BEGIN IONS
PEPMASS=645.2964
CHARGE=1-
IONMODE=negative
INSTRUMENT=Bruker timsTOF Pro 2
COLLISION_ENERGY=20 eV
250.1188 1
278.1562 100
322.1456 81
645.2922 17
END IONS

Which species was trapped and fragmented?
[2M-H]-
What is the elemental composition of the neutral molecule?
C20H21NO3
Peak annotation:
322.1456 C20H20NO3-, 278.1562 C19H20NO-
Predicted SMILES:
c1(CC(=O)O)cccc(C(=O)NC2(c3ccccc3C)CCC2)c1
